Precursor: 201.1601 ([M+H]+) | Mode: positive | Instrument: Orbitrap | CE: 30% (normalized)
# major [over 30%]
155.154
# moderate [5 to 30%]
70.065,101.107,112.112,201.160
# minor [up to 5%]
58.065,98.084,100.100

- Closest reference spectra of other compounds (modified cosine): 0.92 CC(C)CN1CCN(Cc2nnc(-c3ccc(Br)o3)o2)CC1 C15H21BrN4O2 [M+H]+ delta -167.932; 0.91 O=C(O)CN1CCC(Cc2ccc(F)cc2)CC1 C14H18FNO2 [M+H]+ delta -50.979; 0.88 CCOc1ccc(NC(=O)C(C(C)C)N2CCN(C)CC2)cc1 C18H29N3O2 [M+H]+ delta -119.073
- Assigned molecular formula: C10H20N2O2
- Compound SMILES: CN1CCN(C(C(=O)O)C(C)C)CC1
